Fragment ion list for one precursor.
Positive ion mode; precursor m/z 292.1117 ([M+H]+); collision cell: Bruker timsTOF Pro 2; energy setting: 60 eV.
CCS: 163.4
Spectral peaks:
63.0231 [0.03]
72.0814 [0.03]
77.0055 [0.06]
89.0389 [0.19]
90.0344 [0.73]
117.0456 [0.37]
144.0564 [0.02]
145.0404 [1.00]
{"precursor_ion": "C14H18N3O2S+", "fragments": "145.0404 C8H5N2O+; 117.0456 C7H5N2+; 77.0055 C2H5OS+", "formula": "C14H17N3O2S", "smiles": "[nH]1nc(C(=O)N2CCS(=O)C(C)(C)C2)c2ccccc12"}
